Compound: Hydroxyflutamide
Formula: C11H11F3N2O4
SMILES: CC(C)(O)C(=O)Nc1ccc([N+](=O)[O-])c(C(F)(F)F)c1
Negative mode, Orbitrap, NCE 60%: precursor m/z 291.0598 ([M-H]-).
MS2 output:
205.022 : 100, 175.024 : 54, 159.029 : 13 "C7H4F3N-", 155.018 : 19, 107.017 : 11, 65.998 : 20 "C3NO-", 50.003 : 19 "C3N-", 45.993 : 14 "NO2-"
